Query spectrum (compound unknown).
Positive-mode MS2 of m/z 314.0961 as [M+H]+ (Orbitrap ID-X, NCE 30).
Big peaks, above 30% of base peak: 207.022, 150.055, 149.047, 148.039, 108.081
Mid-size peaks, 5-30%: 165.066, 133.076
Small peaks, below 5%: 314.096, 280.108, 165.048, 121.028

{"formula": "C16H15N3O2S", "smiles": "C(=NNC(=S)Nc1cccc(C)c1)c1ccc2c(c1)OCO2"}
